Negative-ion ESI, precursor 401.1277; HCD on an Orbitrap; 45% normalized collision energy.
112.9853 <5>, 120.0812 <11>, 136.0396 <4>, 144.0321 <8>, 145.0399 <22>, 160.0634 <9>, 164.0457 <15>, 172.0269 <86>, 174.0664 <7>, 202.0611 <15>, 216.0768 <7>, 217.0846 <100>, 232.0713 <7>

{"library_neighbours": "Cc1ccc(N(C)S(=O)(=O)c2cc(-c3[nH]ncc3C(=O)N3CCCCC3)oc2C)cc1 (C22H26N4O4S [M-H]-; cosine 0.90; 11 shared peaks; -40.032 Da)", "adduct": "[M-H]-", "candidate_formulas": "C12H19FN10O3S (+0.9 ppm), C22H18F4N2O (-1.4 ppm), C19H22N4O4S (-3.0 ppm), C18H30Cl2F2OS (-3.2 ppm); 79 CHNOPSFCl formulas within 5 ppm", "formula": "C19H22N4O4S", "smiles": "CCN(c1ccccc1)S(=O)(=O)c1cc(-c2[nH]ncc2C(=O)N(C)C)oc1C", "name": "5-{4-[ETHYL(PHENYL)SULFAMOYL]-5-METHYLFURAN-2-YL}-N,N-DIMETHYL-1H-PYRAZOLE-4-CARBOXAMIDE"}
